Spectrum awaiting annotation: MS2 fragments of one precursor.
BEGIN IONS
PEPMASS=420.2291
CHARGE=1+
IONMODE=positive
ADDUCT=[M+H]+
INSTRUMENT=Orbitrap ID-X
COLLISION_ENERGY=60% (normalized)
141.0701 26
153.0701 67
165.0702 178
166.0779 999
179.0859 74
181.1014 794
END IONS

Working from [M+H]+: M = 420.2291 - 1.0073 = 419.2218 Da.
formula_candidates=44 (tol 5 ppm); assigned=C25H29N3O3; error=+2.2 ppm; rdbe=13
Identify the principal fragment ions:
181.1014 C14H13+, loss of C11H17N3O3
179.0859 C14H11+, loss of C11H19N3O3
166.0779 C13H10+, loss of C12H20N3O3
165.0702 C13H9+, loss of C12H21N3O3
153.0701 C12H9+, loss of C13H21N3O3
Structural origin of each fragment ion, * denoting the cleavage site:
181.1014 *Cc1cccc(-c2ccccc2)c1C
179.0859 *Cc1cccc(-c2ccccc2)c1C
166.0779 *c1cccc(-c2ccccc2)c1C
165.0702 *c1cccc(-c2ccccc2)c1C
Final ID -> COc1nc(OCc2cccc(-c3ccccc3)c2C)ccc1CNCCNC(C)=O | C25H29N3O3
Identify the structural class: Benzenoids > Benzene and substituted derivatives > Biphenyls and derivatives
